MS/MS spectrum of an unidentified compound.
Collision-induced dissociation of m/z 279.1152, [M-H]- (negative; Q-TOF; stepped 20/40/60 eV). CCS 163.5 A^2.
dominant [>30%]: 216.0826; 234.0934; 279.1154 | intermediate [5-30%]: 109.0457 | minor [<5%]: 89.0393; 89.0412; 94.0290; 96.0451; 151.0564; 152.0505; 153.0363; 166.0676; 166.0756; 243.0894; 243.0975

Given [M-H]-, one obtains M = 279.1152 + 1.0073 = 280.1225 Da.
Mass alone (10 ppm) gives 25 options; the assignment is C14H17FN2O3, error +0.6 ppm, RDBE 7.
The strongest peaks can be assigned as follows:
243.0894 C14H13NO3-, loss of FH3N
234.0934 C13H13FNO2-, loss of formamide (or NH3 + CO) (CH3NO)
216.0826 C13H11FNO-, loss of CH5NO2
166.0676 C9H9FNO-, loss of C5H7NO2
109.0457 C7H6F-, loss of C7H10N2O3
Pieces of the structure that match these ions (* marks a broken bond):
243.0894 *C(=O)C1(O)CCCN(C(=O)c2cc(*)cc(C)c2)C1
234.0934 *C1(O)CCCN(C(=O)c2cc(C)cc(F)c2)C1
216.0826 *C1(*)CCCN(C(=O)c2cc(C)cc(F)c2)C1
109.0457 *c1cc(C)cc(F)c1
Answer: C14H17FN2O3, O=C(c1cc(C)cc(F)c1)N1CCCC(O)(C(N)=O)C1
